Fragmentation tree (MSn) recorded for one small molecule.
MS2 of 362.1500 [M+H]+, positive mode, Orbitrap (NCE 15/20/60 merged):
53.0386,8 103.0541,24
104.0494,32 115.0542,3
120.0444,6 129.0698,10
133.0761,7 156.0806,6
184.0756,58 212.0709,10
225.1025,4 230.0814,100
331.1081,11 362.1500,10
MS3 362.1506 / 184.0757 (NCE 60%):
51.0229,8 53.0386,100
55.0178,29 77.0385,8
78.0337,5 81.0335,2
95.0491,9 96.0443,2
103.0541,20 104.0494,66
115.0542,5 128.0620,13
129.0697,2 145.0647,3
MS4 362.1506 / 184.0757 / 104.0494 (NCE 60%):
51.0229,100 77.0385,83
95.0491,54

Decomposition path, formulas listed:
C21H20N3O3+, minus C9H10N2O2 gives C12H10NO+, minus C5H4O gives C7H6N+
{"formula": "C21H19N3O3", "smiles": "CNC(=O)c1cccc(NC(=O)c2nc(-c3ccccc3)oc2C2CC2)c1"}
